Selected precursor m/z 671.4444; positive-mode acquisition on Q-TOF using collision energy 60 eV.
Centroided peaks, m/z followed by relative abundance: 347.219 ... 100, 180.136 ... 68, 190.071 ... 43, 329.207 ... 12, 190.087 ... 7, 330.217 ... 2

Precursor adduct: [2M+Na]+
Which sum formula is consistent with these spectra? C15H28N6O2
Which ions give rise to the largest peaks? 329.207 C15H26N6NaO+, 190.071 C6H9N5NaO+, 180.136 C9H19NNaO+
Tentative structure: CC(C)CC1(CO)CCCN1C(=O)NCc1nnc(N(C)C)[nH]1
